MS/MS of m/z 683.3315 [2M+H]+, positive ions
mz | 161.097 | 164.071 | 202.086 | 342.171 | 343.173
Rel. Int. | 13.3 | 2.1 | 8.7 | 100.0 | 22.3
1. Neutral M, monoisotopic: 341.1627
2. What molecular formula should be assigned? C20H23NO4
3. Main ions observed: 342.171 C20H24NO4+; 202.086 C12H12NO2+; 161.097 C11H13O+
4. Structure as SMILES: c1(CC)ccc(OCC(O)COc2ccc3c(c2)CCC(=O)N3)cc1
5. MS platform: Bruker timsTOF Pro 2
6. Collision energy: 40 eV
7. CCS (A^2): 281.4
